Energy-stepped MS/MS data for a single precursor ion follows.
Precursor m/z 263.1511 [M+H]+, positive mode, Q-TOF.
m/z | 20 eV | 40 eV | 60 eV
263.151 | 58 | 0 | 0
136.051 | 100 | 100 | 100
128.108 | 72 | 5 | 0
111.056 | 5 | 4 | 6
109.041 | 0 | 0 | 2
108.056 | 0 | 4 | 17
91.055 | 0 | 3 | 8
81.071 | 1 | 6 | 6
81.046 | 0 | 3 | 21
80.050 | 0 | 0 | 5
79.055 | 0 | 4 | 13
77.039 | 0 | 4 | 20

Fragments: 136.051 C6H6N3O+, 128.108 C7H14NO+, 108.056 C5H6N3+, 81.046 C4H5N2+, 79.055 C6H7+, 77.039 C6H5+
Formula: C13H18N4O2
Name: N-(3-methylpyridazin-4-yl)-6-oxa-2-azaspiro[3.5]nonane-2-carboxamide
Smiles: Cc1nnccc1NC(=O)N1CC2(CCCOC2)C1
